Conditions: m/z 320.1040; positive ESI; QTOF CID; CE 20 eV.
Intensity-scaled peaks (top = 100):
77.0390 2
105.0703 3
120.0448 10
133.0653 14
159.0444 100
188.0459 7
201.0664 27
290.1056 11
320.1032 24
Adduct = [M+H]+
Neutral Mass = 319.0957
Diagnostic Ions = 77.0390 = phenyl
Formula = C18H13N3O3
Smiles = Cc1c(C(=O)Nc2nonc2-c2ccccc2)oc2ccccc12
